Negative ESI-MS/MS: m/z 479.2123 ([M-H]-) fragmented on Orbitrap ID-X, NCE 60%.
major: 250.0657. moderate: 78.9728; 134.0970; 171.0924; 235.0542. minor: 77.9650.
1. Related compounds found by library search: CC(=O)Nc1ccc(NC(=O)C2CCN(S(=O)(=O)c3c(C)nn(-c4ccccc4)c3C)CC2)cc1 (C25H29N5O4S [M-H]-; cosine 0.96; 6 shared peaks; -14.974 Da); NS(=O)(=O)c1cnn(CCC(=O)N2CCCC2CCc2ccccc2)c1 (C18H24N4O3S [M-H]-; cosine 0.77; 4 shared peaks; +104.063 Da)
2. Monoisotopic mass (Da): 480.2195
3. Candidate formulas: C26H32N4O3S (+0.1 ppm), C22H36F3N2O2PS (+1.8 ppm), C26H29FN4O4 (+4.8 ppm); 115 CHNOPSFCl formulas within 5 ppm
4. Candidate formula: C26H32N4O3S
5. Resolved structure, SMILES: Cc1cc(C)c(NC(=O)C2CCN(S(=O)(=O)c3c(C)nn(-c4ccccc4)c3C)CC2)c(C)c1
6. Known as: 1-[(3,5-DIMETHYL-1-PHENYL-1H-PYRAZOL-4-YL)SULFONYL]-N-(2,4,6-TRIMETHYLPHENYL)PIPERIDINE-4-CARBOXAMIDE
